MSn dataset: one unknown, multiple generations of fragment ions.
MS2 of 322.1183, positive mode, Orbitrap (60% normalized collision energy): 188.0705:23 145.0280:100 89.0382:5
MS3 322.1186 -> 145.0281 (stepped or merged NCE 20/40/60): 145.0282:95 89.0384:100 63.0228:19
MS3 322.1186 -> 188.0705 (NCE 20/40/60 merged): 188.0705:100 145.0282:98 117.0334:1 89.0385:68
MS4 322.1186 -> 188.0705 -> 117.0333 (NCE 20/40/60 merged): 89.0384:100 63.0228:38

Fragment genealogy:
C18H16N3O3+ -(C9H11N3O)-> C9H5O2+
C18H16N3O3+ -(C7H6N2O)-> C11H10NO2+ -(C3H5NO)-> C8H5O+
- What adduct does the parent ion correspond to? [M+H]+
- Based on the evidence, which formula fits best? C18H15N3O3
- Molecular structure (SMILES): c1coc(-c2cnn(CCNC(=O)c3cc4ccccc4o3)c2)c1
